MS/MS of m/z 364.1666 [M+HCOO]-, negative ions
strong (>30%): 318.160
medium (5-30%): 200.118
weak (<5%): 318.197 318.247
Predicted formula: C20H21N3O. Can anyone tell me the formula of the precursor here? C21H22N3O3-. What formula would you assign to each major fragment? 318.160 C20H20N3O-, 200.118 C12H14N3-. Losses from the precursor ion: CH2O2 (formic acid from the adduct) to 318.160. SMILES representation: c1ccccc1CC(=O)N1CCC(c2nc3ccccc3[nH]2)CC1. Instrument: Orbitrap ID-X. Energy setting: NCE 15.
